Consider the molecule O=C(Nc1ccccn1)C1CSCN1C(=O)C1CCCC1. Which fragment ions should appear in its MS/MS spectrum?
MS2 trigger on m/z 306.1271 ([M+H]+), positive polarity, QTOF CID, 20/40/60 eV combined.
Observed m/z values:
dominant: m/z 69.0700, 88.0216, 95.0605, 97.0650, 184.0799, 210.0701, 212.0747, 306.1277
intermediate: m/z 78.0340, 107.0607, 147.0557, 166.0867, 176.0824, 186.0752, 214.0727, 288.1171
Ion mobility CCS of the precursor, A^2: 171.3
